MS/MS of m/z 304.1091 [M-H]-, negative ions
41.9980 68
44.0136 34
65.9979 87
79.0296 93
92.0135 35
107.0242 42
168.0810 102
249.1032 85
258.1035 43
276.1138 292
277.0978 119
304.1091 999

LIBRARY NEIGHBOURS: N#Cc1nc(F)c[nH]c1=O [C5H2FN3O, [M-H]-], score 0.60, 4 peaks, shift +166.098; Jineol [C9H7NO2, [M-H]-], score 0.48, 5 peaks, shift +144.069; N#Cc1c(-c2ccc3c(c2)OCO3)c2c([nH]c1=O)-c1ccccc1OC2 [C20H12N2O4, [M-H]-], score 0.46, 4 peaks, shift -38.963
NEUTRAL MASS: 305.1164
CANDIDATE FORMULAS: C18H15N3O2 (-0.2 ppm), C9H17FN7O2P (-0.5 ppm), C10H17ClFN7O (-1.1 ppm), C8H13F2N9O2 (+1.1 ppm), C15H16FN3O3 (-3.9 ppm); 20 CHNOPSFCl formulas within 5 ppm
FORMULA: C18H15N3O2
FRAGMENTS: 277.0978 C17H13N2O2-; 276.1138 C17H14N3O-; 168.0810 C12H10N-
SMILES: O=C(NN=Cc1ccoc1)c1cc(C2CC2)nc2ccccc12
INSTRUMENT: Orbitrap ID-X
COLLISION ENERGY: NCE 20
